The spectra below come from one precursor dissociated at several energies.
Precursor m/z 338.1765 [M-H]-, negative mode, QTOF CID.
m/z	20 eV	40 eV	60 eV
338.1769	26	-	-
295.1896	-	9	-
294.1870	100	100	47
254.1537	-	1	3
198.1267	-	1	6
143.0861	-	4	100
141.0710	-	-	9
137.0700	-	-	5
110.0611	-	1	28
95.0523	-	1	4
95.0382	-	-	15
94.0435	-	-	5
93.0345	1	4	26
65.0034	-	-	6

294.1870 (C20H24NO-) rules the low-energy spectrum, and 143.0861 (C11H11-) rules the high-energy one.
Fragment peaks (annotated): 294.1870 C20H24NO-; 143.0861 C11H11-; 110.0611 C6H8NO-; 95.0382 C5H5NO-; 93.0345 C6H5O-
Suggest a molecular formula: C21H25NO3
Report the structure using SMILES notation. CC(c1ccc(C(=O)O)o1)N1CCC2(CCc3ccccc3C2)CC1
